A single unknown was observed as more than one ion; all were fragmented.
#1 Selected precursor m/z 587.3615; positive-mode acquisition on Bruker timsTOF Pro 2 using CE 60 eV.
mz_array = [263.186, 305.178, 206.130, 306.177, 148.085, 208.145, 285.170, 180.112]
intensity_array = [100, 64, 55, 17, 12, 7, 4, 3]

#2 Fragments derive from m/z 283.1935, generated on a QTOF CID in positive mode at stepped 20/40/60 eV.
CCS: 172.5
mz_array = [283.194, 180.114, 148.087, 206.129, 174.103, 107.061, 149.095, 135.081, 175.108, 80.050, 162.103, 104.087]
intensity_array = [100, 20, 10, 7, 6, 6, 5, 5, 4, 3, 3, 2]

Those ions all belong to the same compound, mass 282.1861 from 587.3615 as [2M+Na]+; 282.1862 from 283.1935 as [M+H]+.
Q: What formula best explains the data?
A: C14H23FN4O
Q: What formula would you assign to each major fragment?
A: from the [2M+Na]+ precursor, 263.186 C14H23N4O+; 208.145 C11H18N3O+; 148.085 C6H11N3Na+
Q: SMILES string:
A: C(F)CCN1CCN(c2cc(C)nc(COC)n2)CC1
